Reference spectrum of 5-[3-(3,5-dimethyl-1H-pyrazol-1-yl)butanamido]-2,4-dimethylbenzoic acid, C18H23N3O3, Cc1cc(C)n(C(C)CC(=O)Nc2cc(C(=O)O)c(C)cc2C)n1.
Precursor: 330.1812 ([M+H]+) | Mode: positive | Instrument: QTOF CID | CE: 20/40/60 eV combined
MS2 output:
69.0345 0.102 | 93.0704 0.066 | 97.0766 0.885 | 120.0815 0.143 | 121.0656 0.072 | 122.0971 0.069 | 123.0923 0.184 | 164.0713 0.123 | 165.1031 1.000 | 188.1079 0.149 | 216.1029 0.989 | 234.1134 0.521 | 330.1823 0.364.
